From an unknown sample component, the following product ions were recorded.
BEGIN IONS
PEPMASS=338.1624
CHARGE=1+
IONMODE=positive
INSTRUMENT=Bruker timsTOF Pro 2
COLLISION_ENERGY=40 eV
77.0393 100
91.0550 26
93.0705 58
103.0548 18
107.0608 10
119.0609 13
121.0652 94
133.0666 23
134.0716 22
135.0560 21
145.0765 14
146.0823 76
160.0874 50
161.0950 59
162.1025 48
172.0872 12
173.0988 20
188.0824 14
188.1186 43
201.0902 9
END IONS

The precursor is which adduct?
[M+H]+
What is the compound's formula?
C18H19N5O2
Structure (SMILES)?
CCc1nnnn1-c1ccccc1NC(=O)C(C)Oc1ccccc1
